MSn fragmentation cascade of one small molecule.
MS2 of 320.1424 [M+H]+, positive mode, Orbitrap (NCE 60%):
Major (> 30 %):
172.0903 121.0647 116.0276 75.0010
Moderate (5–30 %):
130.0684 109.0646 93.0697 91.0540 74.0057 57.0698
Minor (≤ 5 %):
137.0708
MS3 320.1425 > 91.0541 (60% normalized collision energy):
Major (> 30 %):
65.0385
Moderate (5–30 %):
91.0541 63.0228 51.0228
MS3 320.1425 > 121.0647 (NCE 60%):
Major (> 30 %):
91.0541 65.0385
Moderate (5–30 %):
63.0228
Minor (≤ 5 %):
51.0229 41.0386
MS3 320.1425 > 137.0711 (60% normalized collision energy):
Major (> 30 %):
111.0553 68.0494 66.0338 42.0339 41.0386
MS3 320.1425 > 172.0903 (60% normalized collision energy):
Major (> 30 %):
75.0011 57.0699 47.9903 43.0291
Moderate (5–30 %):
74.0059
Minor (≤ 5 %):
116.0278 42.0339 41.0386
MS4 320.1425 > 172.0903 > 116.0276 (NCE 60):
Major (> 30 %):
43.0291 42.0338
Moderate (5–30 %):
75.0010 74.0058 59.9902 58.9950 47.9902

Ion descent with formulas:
C16H22N3O2S+ -(C9H15N3O2S)-> C7H7+
C16H22N3O2S+ -(C8H13N3OS)-> C8H9O+
C16H22N3O2S+ -(C9H8O2)-> C7H14N3S+ -(C4H8)-> C3H6N3S+
Q: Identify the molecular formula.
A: C16H21N3O2S
Q: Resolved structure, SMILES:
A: COc1ccccc1CC(=O)Nc1nnc(CC(C)(C)C)s1
Q: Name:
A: N-[5-(2,2-dimethylpropyl)-1,3,4-thiadiazol-2-yl]-2-(2-methoxyphenyl)acetamide
